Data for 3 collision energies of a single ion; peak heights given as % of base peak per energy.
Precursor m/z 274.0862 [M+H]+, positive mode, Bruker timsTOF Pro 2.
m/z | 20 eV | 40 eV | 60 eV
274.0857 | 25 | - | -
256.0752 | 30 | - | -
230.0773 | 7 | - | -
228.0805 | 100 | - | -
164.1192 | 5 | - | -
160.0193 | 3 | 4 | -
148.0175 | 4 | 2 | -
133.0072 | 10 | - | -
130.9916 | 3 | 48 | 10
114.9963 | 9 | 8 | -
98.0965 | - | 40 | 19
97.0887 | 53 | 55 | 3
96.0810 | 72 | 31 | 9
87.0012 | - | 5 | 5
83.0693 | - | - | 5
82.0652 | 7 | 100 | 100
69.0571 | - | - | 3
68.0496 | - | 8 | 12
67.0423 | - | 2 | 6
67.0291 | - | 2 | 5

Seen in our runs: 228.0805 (C9H14N3O2S+) tops the low-energy scan, 82.0652 (C5H8N+) tops the high-energy scan.
Q: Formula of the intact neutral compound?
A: C10H15N3O4S
Q: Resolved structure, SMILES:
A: CCC1(C(=O)O)CCN(S(=O)(=O)c2cnc[nH]2)C1
